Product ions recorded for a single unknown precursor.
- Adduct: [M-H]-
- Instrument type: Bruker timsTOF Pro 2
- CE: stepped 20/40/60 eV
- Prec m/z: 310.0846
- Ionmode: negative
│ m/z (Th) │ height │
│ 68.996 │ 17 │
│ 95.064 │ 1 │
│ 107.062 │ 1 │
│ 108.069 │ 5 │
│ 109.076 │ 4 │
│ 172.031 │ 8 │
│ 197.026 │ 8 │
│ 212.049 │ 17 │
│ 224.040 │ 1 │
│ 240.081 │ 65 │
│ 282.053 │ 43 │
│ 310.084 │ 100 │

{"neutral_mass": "311.0915", "fragments": "282.053 C9H11F3N3O2S-, 240.081 C10H14N3O2S-, 212.049 C8H10N3O2S-, 108.069 C6H8N2-, 68.996 CF3-", "neutral_losses": "C2H4 (ethylene) to 282.053", "formula": "C11H16F3N3O2S", "groups": "sulfonamide, pyrazole, trifluoromethyl", "smiles": "n1(C)nc(C)c(S(=O)(=O)NC2(C(F)(F)F)CCC2)c1C"}
